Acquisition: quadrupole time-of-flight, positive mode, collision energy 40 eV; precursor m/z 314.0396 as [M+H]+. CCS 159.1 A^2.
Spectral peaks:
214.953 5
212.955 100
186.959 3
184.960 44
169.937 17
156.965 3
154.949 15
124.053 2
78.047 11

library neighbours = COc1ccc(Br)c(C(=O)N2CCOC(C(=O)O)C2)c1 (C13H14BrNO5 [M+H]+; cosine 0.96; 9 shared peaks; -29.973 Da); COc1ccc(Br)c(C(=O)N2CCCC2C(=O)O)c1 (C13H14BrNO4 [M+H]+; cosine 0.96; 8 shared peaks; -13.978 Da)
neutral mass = 313.0314
formula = C13H16BrNO3
precursor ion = C13H17BrNO3+
fragments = 212.955 C8H6BrO2+, 184.960 C7H6BrO+, 169.937 C6H3BrO+
smiles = COc1ccc(Br)c(C(=O)NC2CCOC2C)c1
